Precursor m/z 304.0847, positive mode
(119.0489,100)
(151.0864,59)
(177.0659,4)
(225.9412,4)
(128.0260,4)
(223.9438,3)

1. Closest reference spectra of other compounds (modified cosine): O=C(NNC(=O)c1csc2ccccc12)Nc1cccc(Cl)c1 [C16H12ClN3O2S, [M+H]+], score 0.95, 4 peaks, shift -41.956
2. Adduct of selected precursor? [M+H]+
3. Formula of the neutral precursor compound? C15H14ClN3O2
4. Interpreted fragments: 177.0659 C9H9N2O2+; 151.0864 C8H11N2O+; 119.0489 C8H7O+
5. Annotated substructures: amide, urea, benzene ring, aryl chloride
6. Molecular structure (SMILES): Cc1ccccc1C(=O)NNC(=O)Nc1ccc(Cl)cc1
7. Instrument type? Orbitrap ID-X
8. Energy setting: NCE 15%
